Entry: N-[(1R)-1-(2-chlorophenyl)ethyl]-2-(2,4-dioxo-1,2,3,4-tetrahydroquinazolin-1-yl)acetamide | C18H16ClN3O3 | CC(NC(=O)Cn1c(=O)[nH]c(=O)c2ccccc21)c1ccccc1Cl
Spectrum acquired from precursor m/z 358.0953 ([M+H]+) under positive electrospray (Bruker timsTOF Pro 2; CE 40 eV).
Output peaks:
MINOR (up to 5%): 77.0396
MODERATE (5 to 30%): 175.0512 203.0452
MAJOR (over 30%): 103.0551 132.0450 139.0315
Collision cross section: 180.9
